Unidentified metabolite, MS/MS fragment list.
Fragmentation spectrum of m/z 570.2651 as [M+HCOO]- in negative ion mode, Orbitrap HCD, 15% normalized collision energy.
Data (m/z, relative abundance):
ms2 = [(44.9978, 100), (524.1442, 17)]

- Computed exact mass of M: 525.2664
- Assign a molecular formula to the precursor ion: C28H34F2N7O4-
- Molecular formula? C27H33F2N7O2
- What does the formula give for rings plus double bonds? 14
- Assign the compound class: Amines
- Which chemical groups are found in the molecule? aniline nitrogen, urea, benzene ring, pyrazole
- Proposed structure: CNC(=O)N1CCc2c(c(N3CCCc4cc(-c5cnn(C)c5)c(C(F)F)cc43)nn2C2CCOCC2)C1
